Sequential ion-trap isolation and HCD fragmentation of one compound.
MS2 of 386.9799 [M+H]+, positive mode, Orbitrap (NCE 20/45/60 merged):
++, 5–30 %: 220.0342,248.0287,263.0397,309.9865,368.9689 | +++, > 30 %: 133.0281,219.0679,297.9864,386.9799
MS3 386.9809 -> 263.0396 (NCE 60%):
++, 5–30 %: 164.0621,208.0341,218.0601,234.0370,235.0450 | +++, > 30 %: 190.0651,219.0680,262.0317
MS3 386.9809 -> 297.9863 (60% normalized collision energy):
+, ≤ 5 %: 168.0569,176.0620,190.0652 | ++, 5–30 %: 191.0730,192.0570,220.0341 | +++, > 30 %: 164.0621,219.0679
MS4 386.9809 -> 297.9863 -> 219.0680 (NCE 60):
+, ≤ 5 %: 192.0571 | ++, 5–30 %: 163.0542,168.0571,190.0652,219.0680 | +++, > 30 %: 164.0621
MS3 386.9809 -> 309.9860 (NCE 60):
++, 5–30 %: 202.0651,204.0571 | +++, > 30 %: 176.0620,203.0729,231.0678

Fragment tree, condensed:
C17H12BrN2O2S+ -(CH3BrNO)-> C16H9NOS+
1. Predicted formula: C17H11BrN2O2S
2. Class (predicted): Benzofurans / Benzofuranones
3. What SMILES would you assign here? O=C1OC(Nc2nc(-c3cccc(Br)c3)cs2)c2ccccc21
